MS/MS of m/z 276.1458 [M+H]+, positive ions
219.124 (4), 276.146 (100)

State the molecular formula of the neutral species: C13H17N5O2
Suggested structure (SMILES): CCn1c(C)c(C)n2c3c(=O)n(C)c(=O)n(C)c3nc12
Which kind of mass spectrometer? Orbitrap ID-X
Energy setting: NCE 15
